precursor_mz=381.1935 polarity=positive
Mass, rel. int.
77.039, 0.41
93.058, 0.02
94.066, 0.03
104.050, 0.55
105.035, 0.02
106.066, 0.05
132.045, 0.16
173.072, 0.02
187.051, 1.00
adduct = [M+H]+
neutral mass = 380.1848
formula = C21H24N4O3
precursor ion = C21H25N4O3+
diagnostic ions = 77.039 = phenyl
smiles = COc1ncccc1N(C)C(=O)c1nn(-c2ccccc2)cc1OCC(C)C
instrument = Bruker timsTOF Pro 2
collision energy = 60 eV
ccs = 191.9
